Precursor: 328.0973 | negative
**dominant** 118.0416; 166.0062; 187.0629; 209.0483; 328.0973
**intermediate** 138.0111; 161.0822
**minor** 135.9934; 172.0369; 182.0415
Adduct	[M-H]-
Neutral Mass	329.1043
Candidate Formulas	C11H13F2N7O3 (-0.7 ppm), C16H16ClN5O (+0.7 ppm), C12H21ClFNO6 (+1.3 ppm), C8H17ClFN7O4 (+9.5 ppm); 62 CHNOPSFCl formulas within 10 ppm
Formula	C16H16ClN5O
Fragments	209.0483 C10H10ClN2O-; 166.0062 C8H5ClNO-; 118.0416 C6H4N3-
Groups	urea, benzene ring, pyridine, aryl chloride
Smiles	CC(NC(=O)NCc1ccc(Cl)cc1)c1nnc2ccccn12
Instrument	Bruker timsTOF Pro 2
Collision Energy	20 eV
Ccs	177.6
